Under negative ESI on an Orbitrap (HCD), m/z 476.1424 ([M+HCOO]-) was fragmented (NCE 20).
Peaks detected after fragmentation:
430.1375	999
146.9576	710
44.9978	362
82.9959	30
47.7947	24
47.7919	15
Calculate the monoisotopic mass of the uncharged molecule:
431.1450
So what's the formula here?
C20H25N5O2S2
Fragment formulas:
430.1375 C20H24N5O2S2-; 146.9576 C4H3O2S2-
Assigned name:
(Chimeric precursor selection)
Structure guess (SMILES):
O=S(=O)(c1cccs1)N1CCCC2(C1)Nc1cccnc1N=C2NC1CCCC1
